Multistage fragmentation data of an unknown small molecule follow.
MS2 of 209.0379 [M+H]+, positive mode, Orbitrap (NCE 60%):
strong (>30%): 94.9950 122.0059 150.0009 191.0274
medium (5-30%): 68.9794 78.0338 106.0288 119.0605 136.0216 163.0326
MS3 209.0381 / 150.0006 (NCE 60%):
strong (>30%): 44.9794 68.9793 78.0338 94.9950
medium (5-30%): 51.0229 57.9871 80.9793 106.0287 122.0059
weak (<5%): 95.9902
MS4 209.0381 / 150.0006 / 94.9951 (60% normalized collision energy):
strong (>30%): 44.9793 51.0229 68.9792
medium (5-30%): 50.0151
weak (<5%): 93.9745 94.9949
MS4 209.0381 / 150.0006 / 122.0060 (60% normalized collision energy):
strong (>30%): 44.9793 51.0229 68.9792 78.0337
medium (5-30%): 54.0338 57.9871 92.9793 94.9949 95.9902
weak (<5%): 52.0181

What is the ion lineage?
C9H9N2O2S+, minus C2H5NO gives C7H4NOS+, minus C2HNO gives C5H3S+
C9H9N2O2S+, minus C2H5NO gives C7H4NOS+, minus CO gives C6H4NS+
Q: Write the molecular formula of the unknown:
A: C9H8N2O2S
Q: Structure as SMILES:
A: Cc1nc(-c2c[nH]cc2C(=O)O)cs1
Q: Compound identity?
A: 4-(2-methyl-1,3-thiazol-4-yl)-1H-pyrrole-3-carboxylic acid
